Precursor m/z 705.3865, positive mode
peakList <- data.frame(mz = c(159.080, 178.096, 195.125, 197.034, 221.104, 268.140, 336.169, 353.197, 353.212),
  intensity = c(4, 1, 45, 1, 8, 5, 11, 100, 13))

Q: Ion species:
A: [2M+H]+
Q: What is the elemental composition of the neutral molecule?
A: C20H24N4O2
Q: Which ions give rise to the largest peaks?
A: 353.197 C20H25N4O2+; 336.169 C20H22N3O2+; 221.104 C10H13N4O2+; 195.125 C9H15N4O+; 159.080 C11H11O+
Q: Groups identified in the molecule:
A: amide; benzene ring; piperidine; imidazole
Q: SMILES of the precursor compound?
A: CC1C(C(=O)N2CCC(c3nc(C(N)=O)c[nH]3)CC2)C1c1ccccc1
Q: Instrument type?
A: Bruker timsTOF Pro 2
Q: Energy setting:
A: 40 eV
Q: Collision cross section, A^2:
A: 257.1
